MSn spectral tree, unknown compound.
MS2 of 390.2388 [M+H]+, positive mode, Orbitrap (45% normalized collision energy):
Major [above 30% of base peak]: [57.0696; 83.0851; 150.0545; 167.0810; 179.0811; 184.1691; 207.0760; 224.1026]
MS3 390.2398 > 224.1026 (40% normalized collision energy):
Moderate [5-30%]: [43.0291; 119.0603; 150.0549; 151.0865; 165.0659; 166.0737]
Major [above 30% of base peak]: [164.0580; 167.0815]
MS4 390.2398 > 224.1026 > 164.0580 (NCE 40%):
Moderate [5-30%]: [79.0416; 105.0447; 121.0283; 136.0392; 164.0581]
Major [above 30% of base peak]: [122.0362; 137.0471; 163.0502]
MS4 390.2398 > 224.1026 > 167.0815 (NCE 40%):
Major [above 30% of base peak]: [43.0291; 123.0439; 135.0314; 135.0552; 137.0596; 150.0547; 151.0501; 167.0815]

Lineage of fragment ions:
C21H32N3O4+ -(C11H18O)-> C10H14N3O3+ -(C2H6NO)-> C8H8N2O2+
C21H32N3O4+ -(C11H18O)-> C10H14N3O3+ -(C2H3NO)-> C8H11N2O2+
Formula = C21H31N3O4
Smiles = COc1cc(C=NNC(=O)C2CCC(C(C)(C)C)CC2)ccc1OCC(N)=O
